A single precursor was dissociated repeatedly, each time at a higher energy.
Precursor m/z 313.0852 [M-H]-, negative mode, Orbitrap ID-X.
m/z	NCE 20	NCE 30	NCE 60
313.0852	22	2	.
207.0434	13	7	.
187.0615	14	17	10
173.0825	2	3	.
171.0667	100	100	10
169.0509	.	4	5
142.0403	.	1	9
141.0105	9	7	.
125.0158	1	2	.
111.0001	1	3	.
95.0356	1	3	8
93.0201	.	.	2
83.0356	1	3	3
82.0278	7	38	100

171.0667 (C9H7N4-) rules the low-energy spectrum, and 82.0278 (C2H2N4-) rules the high-energy one.
FRAGMENTS: 187.0615 C9H7N4O-, 171.0667 C9H7N4-, 82.0278 C2H2N4-
FORMULA: C16H15ClN4O
SMILES: Clc1cccc(COc2ccccc2CNc2ncn[nH]2)c1
NAME: N-{2-[(3-chlorobenzyl)oxy]benzyl}-1H-1,2,4-triazol-3-amine
